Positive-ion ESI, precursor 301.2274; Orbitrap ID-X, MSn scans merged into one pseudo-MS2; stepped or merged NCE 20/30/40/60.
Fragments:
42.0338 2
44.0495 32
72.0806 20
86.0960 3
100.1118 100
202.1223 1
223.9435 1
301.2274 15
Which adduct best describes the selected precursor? [M+H]+
Annotated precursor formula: C19H29N2O+
m/z 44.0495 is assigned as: C2H6N+
Neutral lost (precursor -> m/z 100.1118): C13H15NO
What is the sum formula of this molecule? C19H28N2O
What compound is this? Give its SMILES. CCN(CC)C(C)C(=O)Nc1c2c(cc3c1CCC3)CCC2
